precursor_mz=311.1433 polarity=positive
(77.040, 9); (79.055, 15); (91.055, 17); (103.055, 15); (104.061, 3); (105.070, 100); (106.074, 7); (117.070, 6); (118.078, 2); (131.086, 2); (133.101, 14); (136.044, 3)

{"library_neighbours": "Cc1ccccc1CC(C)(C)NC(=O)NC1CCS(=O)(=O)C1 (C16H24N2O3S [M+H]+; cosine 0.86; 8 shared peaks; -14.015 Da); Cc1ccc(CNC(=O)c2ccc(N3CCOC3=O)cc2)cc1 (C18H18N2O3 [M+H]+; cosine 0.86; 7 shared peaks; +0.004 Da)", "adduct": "[M+H]+", "neutral_mass": "310.1351", "formula": "C15H22N2O3S", "fragments": "133.101 C10H13+, 117.070 C9H9+, 105.070 C8H9+, 103.055 C8H7+, 91.055 C7H7+, 79.055 C6H7+, 77.040 C6H5+", "diagnostic_ions": "91.055 = benzyl/tropylium, 77.040 = phenyl", "groups": "sulfone; urea; benzene ring", "smiles": "CCc1ccc(C(C)NC(=O)N2CCS(=O)(=O)CC2)cc1", "instrument": "Bruker timsTOF Pro 2", "collision_energy": "60 eV", "ccs": "176.4"}
